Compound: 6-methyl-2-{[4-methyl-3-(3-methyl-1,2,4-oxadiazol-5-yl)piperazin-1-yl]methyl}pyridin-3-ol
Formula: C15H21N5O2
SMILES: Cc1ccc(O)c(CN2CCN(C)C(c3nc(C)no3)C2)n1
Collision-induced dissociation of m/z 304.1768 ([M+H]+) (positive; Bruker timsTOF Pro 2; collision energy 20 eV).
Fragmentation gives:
98.0844	17	C5H10N2+
99.0918	7	C5H11N2+
122.0606	7	C7H8NO+
183.1250	3	C8H15N4O+
220.1454	100	C12H18N3O+
304.1774	12	C15H22N5O2+
